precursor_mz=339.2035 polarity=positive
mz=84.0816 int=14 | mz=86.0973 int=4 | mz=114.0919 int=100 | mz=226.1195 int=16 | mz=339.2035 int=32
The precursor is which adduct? [M+H]+. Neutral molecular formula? C16H26N4O4. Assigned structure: CCN1CCOCC1C(=O)N1CC(OCc2nnc(C(C)C)o2)C1. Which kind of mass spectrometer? Bruker timsTOF Pro 2. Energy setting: 20/40/60 eV combined. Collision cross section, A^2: 178.7.
